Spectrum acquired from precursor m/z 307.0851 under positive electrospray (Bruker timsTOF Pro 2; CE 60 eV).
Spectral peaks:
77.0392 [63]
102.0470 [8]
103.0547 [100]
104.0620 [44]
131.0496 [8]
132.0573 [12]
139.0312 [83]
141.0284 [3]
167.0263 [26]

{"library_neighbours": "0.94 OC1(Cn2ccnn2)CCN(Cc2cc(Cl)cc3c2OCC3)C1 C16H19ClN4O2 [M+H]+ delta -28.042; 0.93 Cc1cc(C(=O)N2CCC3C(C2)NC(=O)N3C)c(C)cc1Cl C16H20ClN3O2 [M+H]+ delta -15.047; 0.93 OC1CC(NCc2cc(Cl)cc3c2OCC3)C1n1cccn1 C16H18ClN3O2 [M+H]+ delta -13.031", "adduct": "[M+H]+", "candidate_formulas": "C9H18F3N2O2PS (-0.2 ppm), C15H15ClN2O3 (+2.3 ppm), C18H11FN2O2 (-8.6 ppm), C8H11F5N4O3 (+8.8 ppm); 67 CHNOPSFCl formulas within 10 ppm", "formula": "C15H15ClN2O3", "fragments": "167.0263 C9H8ClO+, 139.0312 C8H8Cl+, 131.0496 C9H7O+, 104.0620 C8H8+, 103.0547 C8H7+, 102.0470 C8H6+, 77.0392 C6H5+", "smiles": "C(c1cc(Cl)cc2c1OCC2)N1CC2C(=O)NC(=O)C2C1", "name": "(3aR,6aS)-5-[(5-chloro-2,3-dihydro-1-benzofuran-7-yl)methyl]-octahydropyrrolo[3,4-c]pyrrole-1,3-dione"}
